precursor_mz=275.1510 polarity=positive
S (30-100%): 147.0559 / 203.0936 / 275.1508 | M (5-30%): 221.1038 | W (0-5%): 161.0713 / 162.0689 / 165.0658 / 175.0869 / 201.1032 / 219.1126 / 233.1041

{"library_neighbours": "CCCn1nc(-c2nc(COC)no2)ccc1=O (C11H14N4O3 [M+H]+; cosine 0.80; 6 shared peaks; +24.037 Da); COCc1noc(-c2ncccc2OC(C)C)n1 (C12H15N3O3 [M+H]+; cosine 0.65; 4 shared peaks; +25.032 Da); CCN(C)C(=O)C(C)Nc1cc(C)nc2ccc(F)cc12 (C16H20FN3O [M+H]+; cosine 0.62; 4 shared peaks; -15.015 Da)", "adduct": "[M+H]+", "formula": "C14H18N4O2", "fragments": "221.1038 C10H13N4O2+, 203.0936 C10H11N4O+, 147.0559 C8H7N2O+", "smiles": "c1(-c2nc(C)no2)cccnc1N1CCOC(CC)C1", "name": "2-ethyl-4-[3-(3-methyl-1,2,4-oxadiazol-5-yl)pyridin-2-yl]morpholine", "instrument": "Bruker timsTOF Pro 2", "collision_energy": "20 eV", "ccs": "159.2"}
